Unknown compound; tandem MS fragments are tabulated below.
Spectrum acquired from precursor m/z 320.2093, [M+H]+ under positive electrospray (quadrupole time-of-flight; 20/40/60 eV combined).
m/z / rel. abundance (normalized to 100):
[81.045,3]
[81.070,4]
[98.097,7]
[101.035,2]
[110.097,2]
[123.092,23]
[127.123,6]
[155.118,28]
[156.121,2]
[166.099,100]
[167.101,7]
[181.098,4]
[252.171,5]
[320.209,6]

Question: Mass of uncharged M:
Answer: 319.2008
Question: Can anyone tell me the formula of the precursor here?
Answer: C16H26N5O2+
Question: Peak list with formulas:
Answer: 166.099 C8H12N3O+; 155.118 C8H15N2O+; 123.092 C7H11N2+
Question: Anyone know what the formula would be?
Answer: C16H25N5O2
Question: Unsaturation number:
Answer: 7
Question: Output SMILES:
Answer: CC(CNC(=O)N1CC(=O)NC2CCCCC21)Cn1cccn1
